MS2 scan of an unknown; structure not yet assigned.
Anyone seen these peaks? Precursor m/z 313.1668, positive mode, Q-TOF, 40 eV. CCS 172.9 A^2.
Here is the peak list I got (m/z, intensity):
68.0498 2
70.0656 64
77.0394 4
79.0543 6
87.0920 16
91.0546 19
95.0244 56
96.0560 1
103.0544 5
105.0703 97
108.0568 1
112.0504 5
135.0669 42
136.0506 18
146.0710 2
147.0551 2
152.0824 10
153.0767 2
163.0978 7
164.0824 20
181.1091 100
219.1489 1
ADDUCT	[M+H]+
NEUTRAL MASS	312.1586
FRAGMENTS	181.1091 C8H13N4O+, 135.0669 C6H7N4+, 105.0703 C8H9+, 95.0244 C4H3N2O+, 70.0656 C4H8N+
DIAGNOSTIC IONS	91.0546 = benzyl/tropylium; 70.0656 = pyrrolinium (proline/pyrrolidine immonium)
FORMULA	C17H20N4O2
GROUPS	amide, benzene ring, pyrrolidine, pyrazole
SMILES	O=C(NC1CCN(C(=O)CCc2ccccc2)C1)c1cc[nH]n1
